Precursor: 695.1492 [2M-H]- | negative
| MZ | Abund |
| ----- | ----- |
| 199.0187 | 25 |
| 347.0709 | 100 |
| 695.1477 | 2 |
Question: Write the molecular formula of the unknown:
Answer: C16H16N2O5S
Question: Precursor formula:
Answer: C32H31N4O10S2-
Question: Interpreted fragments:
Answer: 347.0709 C16H15N2O5S-
Question: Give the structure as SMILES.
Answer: NC(=O)c1ccc(S(=O)(=O)NCC(C(=O)O)c2ccccc2)cc1
Question: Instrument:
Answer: Bruker timsTOF Pro 2
Question: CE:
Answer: 20 eV
Question: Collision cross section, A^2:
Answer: 239.7
